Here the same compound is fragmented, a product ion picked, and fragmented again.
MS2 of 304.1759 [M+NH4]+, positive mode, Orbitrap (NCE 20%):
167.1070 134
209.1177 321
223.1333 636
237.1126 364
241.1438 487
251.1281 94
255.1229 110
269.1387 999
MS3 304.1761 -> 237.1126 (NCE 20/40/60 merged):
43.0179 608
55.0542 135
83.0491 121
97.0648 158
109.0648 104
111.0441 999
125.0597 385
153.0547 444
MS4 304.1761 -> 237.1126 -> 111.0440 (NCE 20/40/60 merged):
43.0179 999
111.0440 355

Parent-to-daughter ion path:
C14H26NO6+ -(CH9NO2)-> C13H17O4+ -(C7H10O2)-> C6H7O2+
Which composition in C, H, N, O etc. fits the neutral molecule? C14H22O6. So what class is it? Fatty alcohols. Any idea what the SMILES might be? CCC(C)(C(=O)CC1C(=O)OC(C)(O)C1C)C(=O)OC. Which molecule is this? methyl 2-ethyl-4-[(3R,4R,5S)-5-hydroxy-4,5-dimethyl-2-oxooxolan-3-yl]-2-methyl-3-oxobutanoate.
